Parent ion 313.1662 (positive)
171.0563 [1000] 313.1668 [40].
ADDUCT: [M+H]+
FORMULA: C17H20N4O2
RDBE: 10
SMILES: CC(=O)N1CCC(NC(=O)c2ccccc2-n2cccn2)CC1
INSTRUMENT: Bruker timsTOF Pro 2
COLLISION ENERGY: 20 eV
CCS: 164.1
